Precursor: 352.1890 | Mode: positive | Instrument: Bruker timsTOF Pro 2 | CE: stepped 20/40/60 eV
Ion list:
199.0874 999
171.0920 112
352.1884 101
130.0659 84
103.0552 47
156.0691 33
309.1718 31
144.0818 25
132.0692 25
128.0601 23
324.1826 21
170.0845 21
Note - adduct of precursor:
[M+H]+
Precursor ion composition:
C18H22N7O+
What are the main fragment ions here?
199.0874 C12H11N2O+, 171.0920 C11H11N2+, 130.0659 C9H8N+
Loss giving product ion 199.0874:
C6H11N5
Which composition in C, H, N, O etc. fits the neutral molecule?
C18H21N7O
Structure, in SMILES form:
Cc1cc(C)n(-c2ccc(C(=O)N3CCCC(c4nnn[nH]4)C3)cc2)n1
